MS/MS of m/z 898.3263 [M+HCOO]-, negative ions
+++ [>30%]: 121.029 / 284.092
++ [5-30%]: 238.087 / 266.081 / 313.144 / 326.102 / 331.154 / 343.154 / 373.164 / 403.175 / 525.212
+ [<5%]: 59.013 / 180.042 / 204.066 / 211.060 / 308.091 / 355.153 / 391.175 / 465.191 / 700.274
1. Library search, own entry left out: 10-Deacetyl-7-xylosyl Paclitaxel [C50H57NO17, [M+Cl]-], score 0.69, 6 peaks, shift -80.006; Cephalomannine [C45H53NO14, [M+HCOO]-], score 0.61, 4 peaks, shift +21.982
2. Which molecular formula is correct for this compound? C47H51NO14
3. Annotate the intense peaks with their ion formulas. 525.212 C29H33O9-; 284.092 C16H14NO4-; 266.081 C16H12NO3-; 238.087 C15H12NO2-; 121.029 C7H5O2-
4. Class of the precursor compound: Prenol lipids / Diterpenoids
5. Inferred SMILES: CC(=O)OC1C(=O)C2(C)C(O)CC3OCC3(OC(C)=O)C2C(OC(=O)c2ccccc2)C2(O)CC(OC(=O)C(O)C(NC(=O)c3ccccc3)c3ccccc3)C(C)=C1C2(C)C
6. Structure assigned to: 7-Epitaxol
7. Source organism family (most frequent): Taxaceae
8. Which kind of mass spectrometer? Orbitrap ID-X
9. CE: NCE 20%
